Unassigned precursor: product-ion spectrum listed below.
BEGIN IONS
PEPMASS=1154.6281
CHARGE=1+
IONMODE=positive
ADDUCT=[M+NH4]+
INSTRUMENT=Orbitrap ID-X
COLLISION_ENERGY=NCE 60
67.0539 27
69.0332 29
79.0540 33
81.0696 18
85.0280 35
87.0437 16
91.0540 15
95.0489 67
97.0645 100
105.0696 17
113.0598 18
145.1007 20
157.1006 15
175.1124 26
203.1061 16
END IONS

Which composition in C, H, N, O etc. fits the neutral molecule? C55H92O24
Structure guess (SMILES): COC1CC(OC2CCC3(C)C(=CCC4(O)C3C(O)C(O)C3(C)C(C(C)O)CCC43O)C2)OC(C)C1OC1CC(OC)C(OC2CC(OC)C(OC3OC(C)C(OC4OC(CO)C(O)C(O)C4O)C(OC)C3O)C(C)O2)C(C)O1
